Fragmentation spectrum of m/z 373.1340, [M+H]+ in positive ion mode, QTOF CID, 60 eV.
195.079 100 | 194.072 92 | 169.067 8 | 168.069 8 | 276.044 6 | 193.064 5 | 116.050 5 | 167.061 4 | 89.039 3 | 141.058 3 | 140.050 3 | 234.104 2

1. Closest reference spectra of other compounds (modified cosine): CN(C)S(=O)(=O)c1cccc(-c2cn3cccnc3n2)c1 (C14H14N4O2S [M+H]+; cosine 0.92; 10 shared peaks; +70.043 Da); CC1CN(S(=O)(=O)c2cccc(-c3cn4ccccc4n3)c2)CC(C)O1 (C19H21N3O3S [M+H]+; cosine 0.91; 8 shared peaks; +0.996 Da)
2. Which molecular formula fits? C18H20N4O3S
3. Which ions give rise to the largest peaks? 194.072 C12H8N3+
4. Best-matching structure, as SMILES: C1(C)CN(S(=O)(=O)c2cccc(-c3cn4cccnc4n3)c2)CC(C)O1
